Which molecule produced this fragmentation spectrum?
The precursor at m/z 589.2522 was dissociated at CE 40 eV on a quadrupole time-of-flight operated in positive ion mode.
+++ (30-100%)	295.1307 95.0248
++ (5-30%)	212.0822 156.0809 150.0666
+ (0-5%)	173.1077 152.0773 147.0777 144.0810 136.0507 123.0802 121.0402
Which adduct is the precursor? [2M+H]+
MolecularFormula: C15H14N6O
Annotated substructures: amide; benzene ring; pyrazole
Library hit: 4-phenyl-1-[1-(1H-pyrazole-3-carbonyl)azetidin-3-yl]-1H-1,2,3-triazole
Elucidated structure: O=C(c1cc[nH]n1)N1CC(n2cc(-c3ccccc3)nn2)C1
